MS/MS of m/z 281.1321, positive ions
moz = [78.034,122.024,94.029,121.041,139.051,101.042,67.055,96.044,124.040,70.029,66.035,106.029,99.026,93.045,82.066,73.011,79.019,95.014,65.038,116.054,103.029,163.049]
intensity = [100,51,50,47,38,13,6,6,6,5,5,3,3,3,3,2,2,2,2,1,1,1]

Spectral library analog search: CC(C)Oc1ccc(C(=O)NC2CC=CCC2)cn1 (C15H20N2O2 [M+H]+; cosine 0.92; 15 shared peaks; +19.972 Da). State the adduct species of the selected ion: [M+H]+. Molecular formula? C14H20N2O2S. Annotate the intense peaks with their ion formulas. 139.051 C6H7N2O2+; 122.024 C6H4NO2+; 121.041 C6H5N2O+; 101.042 C5H9S+; 96.044 C5H6NO+; 94.029 C5H4NO+; 78.034 C5H4N+; 67.055 C5H7+. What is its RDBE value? 6. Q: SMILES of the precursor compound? CC(C)Oc1ccc(C(=O)NC2CCSCC2)cn1. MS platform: Bruker timsTOF Pro 2. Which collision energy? 60 eV. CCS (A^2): 176.0.
